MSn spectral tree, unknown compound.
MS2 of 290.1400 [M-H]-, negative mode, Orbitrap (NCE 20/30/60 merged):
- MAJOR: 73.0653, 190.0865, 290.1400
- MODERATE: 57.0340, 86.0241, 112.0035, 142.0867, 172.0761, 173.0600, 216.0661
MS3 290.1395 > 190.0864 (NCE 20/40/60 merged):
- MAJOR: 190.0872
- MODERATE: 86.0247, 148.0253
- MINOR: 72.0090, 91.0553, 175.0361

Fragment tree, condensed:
C16H20NO4- -(C5H8O2)-> C11H12NO2-
Q: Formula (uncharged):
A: C16H21NO4
Q: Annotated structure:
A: O=C(OC(C)(C)C)N1CC(c2ccccc2)CC1C(=O)O
